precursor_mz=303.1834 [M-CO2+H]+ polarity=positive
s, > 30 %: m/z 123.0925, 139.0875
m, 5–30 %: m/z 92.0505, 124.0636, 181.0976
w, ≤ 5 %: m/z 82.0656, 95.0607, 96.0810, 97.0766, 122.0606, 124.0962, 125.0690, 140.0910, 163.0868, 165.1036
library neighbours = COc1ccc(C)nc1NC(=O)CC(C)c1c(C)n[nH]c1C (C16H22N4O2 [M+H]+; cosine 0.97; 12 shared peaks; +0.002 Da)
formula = C14H26N4O4S
smiles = C(C)S(=O)(=O)NC1CCN(C(=O)NC2CCCCNC2=O)CC1
instrument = Bruker timsTOF Pro 2
collision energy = 40 eV
ccs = 167.1
